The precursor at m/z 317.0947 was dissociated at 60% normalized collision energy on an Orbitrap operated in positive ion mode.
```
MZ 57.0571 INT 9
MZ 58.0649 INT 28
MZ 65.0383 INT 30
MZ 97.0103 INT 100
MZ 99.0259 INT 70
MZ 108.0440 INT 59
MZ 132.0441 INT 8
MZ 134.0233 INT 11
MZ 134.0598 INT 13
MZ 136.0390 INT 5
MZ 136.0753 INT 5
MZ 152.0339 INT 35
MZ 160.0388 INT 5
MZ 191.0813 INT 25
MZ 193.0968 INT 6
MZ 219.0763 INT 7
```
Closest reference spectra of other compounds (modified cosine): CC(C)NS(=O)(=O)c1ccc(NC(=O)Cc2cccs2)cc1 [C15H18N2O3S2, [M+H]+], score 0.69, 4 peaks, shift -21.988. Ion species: [M+H]+. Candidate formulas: C19H12F4 (-0.3 ppm), C16H16N2O3S (-2.3 ppm), C17H17O4P (+3.1 ppm), C16H13F5O (-3.9 ppm), C24H12O (-4.4 ppm); 33 CHNOPSFCl formulas within 5 ppm. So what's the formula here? C16H16N2O3S. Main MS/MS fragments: 191.0813 C10H11N2O2+, 134.0598 C8H8NO+, 134.0233 C7H4NO2+, 108.0440 C6H6NO+, 99.0259 C5H7S+, 97.0103 C5H5S+, 65.0383 C5H5+, 58.0649 C3H8N+. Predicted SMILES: CN1CCOc2ccc(NC(=O)Cc3cccs3)cc2C1=O.
